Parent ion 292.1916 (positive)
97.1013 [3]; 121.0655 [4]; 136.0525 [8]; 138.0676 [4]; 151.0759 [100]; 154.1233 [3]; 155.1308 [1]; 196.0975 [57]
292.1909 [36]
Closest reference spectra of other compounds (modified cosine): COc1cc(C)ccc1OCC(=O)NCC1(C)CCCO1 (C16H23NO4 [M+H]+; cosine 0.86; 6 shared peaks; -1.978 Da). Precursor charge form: [M+H]+. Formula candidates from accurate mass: C17H25NO3 (+3.0 ppm), C15H27F2NS (+3.8 ppm), C15H22FN5 (-5.5 ppm), C10H22FN7O2 (+8.3 ppm), C14H29NO3S (-8.6 ppm); 10 CHNOPSFCl formulas within 10 ppm. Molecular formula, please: C17H25NO3. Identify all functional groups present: amide; methoxy; benzene ring. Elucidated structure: COc1cc(C)ccc1OCC(=O)NC1CCCCCC1. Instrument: Bruker timsTOF Pro 2. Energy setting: 20 eV. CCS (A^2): 176.0.
